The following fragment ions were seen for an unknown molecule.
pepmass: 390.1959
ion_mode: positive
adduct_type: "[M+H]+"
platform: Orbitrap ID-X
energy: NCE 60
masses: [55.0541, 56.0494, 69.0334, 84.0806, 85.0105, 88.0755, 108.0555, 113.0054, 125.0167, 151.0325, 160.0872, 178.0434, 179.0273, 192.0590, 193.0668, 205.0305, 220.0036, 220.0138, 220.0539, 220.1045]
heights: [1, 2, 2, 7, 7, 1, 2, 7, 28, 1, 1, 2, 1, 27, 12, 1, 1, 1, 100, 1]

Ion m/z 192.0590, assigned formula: C9H10N3S+
What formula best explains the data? C19H27N5O2S
Unsaturation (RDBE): 9
Q: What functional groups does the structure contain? amide; tertiary amine; piperidine; morpholine; pyrazole; thiazole
What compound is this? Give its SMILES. Cc1nc(-c2ccn(C)n2)sc1CC(=O)N1CCC(N2CCOCC2)CC1
